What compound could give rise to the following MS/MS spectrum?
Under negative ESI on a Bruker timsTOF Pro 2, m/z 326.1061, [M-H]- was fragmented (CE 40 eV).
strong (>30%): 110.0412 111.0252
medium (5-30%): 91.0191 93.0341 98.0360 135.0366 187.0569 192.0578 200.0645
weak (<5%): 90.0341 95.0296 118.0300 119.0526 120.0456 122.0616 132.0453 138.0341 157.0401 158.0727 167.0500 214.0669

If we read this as [M-H]-, the neutral should be 326.1061 + 1.0073 = 327.1134 Da.
47 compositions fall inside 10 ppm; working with C16H14FN5O2 (+0.7 ppm; RDBE 12).
Fragment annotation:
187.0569 C12H8FO-, loss of C4H5N5O
111.0252 C6H4FO-, loss of C10H9N5O
93.0341 C6H5O-, loss of C10H8FN5O
91.0191 C6H3O-, loss of C10H10FN5O
Substructure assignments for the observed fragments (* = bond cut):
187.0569 *c1ccccc1Oc1ccccc1F
111.0252 *Oc1ccccc1F
So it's O=C(Cn1cnnn1)NCc1ccccc1Oc1ccccc1F, which fits C16H14FN5O2.
